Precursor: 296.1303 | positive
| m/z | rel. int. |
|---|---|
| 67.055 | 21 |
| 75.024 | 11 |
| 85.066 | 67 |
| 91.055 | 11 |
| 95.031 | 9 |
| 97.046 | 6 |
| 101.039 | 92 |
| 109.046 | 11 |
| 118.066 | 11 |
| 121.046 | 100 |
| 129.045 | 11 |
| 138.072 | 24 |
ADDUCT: [M+H]+
FORMULA: C15H18FNO4
PRECURSOR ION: C15H19FNO4+
FRAGMENTS: 138.072 C8H9FN+; 121.046 C8H6F+; 109.046 C7H6F+; 97.046 C6H6F+; 95.031 C6H4F+; 85.066 C5H9O+; 67.055 C5H7+
SMILES: O=C(NCC(C(=O)O)c1ccc(F)cc1)C1CCCCO1
NAME: 2-(4-fluorophenyl)-3-[(oxan-2-yl)formamido]propanoic acid
INSTRUMENT: Bruker timsTOF Pro 2
COLLISION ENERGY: 60 eV
